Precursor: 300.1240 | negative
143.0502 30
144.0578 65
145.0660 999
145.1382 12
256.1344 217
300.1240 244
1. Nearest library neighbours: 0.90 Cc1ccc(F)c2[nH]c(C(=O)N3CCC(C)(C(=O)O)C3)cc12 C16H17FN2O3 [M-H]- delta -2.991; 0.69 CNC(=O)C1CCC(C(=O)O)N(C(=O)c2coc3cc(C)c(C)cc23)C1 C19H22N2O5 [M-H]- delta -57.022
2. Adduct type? [M-H]-
3. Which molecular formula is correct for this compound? C17H19NO4
4. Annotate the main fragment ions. 256.1344 C16H18NO2-, 145.0660 C10H9O-, 144.0578 C10H8O-
5. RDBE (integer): 9
6. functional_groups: carboxylic acid; amide; benzene ring; piperidine; furan
7. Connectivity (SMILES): Cc1cc2cc(C(=O)N3CCCC(C(=O)O)C3)oc2cc1C
8. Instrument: Bruker timsTOF Pro 2
9. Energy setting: stepped 20/40/60 eV
10. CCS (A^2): 181.3
